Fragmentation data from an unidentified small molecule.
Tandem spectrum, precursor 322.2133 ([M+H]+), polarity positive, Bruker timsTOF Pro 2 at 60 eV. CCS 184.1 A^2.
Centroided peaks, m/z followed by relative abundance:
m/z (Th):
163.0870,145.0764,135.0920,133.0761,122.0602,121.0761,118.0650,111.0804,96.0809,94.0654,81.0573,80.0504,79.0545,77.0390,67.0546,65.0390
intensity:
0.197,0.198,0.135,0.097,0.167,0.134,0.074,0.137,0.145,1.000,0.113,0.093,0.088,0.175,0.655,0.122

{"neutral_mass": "321.2052", "precursor_ion": "C17H28N3O3+", "fragments": "163.0870 C9H11N2O+, 145.0764 C9H9N2+, 122.0602 C7H8NO+, 94.0654 C6H8N+, 67.0546 C5H7+", "formula": "C17H27N3O3", "rdbe": "6", "groups": "amide, methoxy, pyrimidine", "smiles": "C(C)(NC(=O)c1cnc(C)nc1C(C)C)C1(OC)CCOCC1", "name": "N-[1-(4-methoxyoxan-4-yl)ethyl]-2-methyl-4-(propan-2-yl)pyrimidine-5-carboxamide"}
